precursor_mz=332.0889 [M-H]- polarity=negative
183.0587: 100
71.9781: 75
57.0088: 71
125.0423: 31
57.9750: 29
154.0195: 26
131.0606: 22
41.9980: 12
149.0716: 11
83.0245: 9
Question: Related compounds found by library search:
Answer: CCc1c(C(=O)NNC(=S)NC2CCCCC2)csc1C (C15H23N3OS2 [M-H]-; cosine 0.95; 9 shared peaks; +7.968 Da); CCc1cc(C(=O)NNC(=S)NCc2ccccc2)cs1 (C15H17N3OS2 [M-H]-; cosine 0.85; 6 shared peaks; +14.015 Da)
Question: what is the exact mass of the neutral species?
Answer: 333.0970
Question: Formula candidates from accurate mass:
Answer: C10H22Cl2FN5S (+1.4 ppm), C16H19N3OS2 (-2.3 ppm), C9H21Cl2N5O4 (-2.7 ppm), C8H18ClF2N7OS (+3.5 ppm), C9H24N3O4PS2 (+4.8 ppm); 36 CHNOPSFCl formulas within 5 ppm
Question: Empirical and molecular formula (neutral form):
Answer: C16H19N3OS2
Question: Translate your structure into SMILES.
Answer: CCc1c(C(=O)NNC(=S)NCc2ccccc2)csc1C
Question: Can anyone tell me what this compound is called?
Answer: N-benzyl-2-[(4-ethyl-5-methyl-3-thienyl)carbonyl]hydrazinecarbothioamide
Question: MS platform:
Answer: Orbitrap ID-X
Question: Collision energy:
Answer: NCE 60%
